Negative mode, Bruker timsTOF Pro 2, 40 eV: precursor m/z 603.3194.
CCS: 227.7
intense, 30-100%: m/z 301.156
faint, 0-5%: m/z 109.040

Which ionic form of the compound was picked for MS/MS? [2M-H]-. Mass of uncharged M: 302.1630. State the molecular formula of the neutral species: C17H22N2O3. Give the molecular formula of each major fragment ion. 301.156 C17H21N2O3-; 109.040 C5H5N2O-. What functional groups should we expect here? amide; alcohol; pyridine. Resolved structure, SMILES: O=C(CC12CC3CC(CC(O)(C3)C1)C2)Nc1cnccc1O.
